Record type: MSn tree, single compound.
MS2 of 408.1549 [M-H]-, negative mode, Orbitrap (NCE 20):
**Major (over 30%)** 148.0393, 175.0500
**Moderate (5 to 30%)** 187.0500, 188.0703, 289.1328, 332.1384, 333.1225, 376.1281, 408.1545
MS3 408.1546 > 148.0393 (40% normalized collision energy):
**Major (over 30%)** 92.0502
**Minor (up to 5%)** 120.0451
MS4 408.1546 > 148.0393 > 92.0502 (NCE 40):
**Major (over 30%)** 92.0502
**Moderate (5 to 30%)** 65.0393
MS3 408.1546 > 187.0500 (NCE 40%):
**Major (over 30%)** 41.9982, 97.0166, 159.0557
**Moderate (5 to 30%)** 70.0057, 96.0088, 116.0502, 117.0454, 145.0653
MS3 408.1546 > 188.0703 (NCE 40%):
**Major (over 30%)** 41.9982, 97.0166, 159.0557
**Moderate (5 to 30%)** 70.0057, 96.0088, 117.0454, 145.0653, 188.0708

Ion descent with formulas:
C22H22N3O5- -(C14H16N2O3)-> C8H6NO2- -(C2O2)-> C6H6N-
C22H22N3O5- -(C12H15NO3)-> C10H7N2O2-
C22H22N3O5- -(C11H12N2O3)-> C11H10NO2-
Provide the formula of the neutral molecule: C22H23N3O5. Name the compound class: Amino acids, peptides, and analogues. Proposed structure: c1cccc(CC(NC(=O)CCC2NC(=O)c3ccccc3NC2=O)C(=O)OC)c1.
